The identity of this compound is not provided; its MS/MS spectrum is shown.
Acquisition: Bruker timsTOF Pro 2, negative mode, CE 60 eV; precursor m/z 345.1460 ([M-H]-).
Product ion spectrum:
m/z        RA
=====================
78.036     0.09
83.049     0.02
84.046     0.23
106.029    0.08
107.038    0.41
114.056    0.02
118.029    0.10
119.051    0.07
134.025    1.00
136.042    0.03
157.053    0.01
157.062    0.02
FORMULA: C18H22N2O5
SMILES: C(=O)(Nc1ccc2c(c1)OCO2)C1CCN(C(=O)C2CCCO2)CC1
